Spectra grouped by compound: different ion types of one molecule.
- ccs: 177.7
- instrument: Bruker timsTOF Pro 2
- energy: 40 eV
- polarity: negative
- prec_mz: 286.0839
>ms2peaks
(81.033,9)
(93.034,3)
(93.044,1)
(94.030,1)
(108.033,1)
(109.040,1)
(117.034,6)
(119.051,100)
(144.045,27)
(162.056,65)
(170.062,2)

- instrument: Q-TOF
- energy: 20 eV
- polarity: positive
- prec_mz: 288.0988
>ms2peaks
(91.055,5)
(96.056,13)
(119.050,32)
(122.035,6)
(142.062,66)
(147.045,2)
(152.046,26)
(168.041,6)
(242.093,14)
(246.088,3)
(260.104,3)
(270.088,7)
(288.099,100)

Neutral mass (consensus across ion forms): 287.0912 from 286.0839 as [M-H]-; 287.0915 from 288.0988 as [M+H]+
formula: C14H13N3O4
fragments: from the [M-H]- precursor, 162.056 C9H8NO2-; 144.045 C9H6NO-; 119.051 C8H7O-; 117.034 C8H5O-
smiles: O=C(O)Cn1ccc(NC(=O)C2Cc3ccccc3O2)n1
